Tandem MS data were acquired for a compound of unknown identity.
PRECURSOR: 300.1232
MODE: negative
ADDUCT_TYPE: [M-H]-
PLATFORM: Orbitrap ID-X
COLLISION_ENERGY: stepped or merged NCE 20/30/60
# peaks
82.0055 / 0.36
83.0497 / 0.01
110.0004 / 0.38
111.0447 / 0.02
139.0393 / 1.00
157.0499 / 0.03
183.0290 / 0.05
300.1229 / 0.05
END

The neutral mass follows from [M-H]- as 300.1232 + 1.0073 = 301.1305 Da.
Filtering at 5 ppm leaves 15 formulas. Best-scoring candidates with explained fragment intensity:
C11H20N5O3P +0.3 ppm, 96%
C10H16FN7O3 +2.0 ppm, 96%
C15H21F2NOS -2.4 ppm, 77%
C8H18F3N7S +2.7 ppm, 75%
C17H19NO4 -3.1 ppm, 97%
The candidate C17H19NO4 wins on explained fragment intensity; error -3.1 ppm, RDBE 9.
Sub-formulas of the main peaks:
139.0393 C7H7O3-, loss of C10H11NO
110.0004 C5H2O3-, loss of C12H16NO
82.0055 C4H2O2-, loss of C13H16NO2
Putative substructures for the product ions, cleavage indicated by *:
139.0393 *c1cc(=O)c(OCC)co1
110.0004 *Oc1coc(*)cc1=O
The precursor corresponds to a C17H19NO4 species with structure CCOc1coc(C(=O)NCCCc2ccccc2)cc1=O.
